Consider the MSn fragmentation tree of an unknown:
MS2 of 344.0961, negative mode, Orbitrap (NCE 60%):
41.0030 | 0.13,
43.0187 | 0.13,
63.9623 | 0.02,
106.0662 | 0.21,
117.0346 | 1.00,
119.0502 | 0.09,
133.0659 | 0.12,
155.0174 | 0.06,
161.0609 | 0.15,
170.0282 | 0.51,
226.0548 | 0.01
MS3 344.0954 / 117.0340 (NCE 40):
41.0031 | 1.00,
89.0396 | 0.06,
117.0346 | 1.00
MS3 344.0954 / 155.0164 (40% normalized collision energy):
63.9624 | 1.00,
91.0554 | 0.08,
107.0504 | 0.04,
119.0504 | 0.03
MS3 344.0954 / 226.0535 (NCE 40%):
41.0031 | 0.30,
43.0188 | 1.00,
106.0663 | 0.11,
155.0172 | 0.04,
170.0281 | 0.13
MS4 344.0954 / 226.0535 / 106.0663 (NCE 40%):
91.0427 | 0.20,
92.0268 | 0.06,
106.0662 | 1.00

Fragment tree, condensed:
C18H18NO4S-, minus C10H13NO3S gives C8H5O-
C18H18NO4S-, minus C11H11NO2 gives C7H7O2S-
C18H18NO4S-, minus C8H6O gives C10H12NO3S-
How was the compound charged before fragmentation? [M-H]-
So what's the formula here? C18H19NO4S
Best-matching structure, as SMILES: Cc1cccc(S(=O)(=O)NCCC(O)c2cc3ccccc3o2)c1
